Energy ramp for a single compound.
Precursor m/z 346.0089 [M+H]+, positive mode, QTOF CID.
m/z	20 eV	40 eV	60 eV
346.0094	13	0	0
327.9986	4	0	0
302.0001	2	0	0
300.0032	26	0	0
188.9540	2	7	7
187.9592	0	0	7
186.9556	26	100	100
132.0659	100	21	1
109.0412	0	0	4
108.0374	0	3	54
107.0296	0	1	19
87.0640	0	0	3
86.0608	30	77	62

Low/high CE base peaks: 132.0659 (C5H10NO3+) / 186.9556 (C7H5BrF+).
FRAGMENTS	300.0032 C12H12BrFNO2+; 186.9556 C7H5BrF+; 132.0659 C5H10NO3+; 108.0374 C7H5F+; 107.0296 C7H4F+; 86.0608 C4H8NO+
FORMULA	C13H13BrFNO4
SMILES	O=C(O)C1COCCN1C(=O)Cc1ccc(F)c(Br)c1
NAME	4-[2-(3-bromo-4-fluorophenyl)acetyl]morpholine-3-carboxylic acid
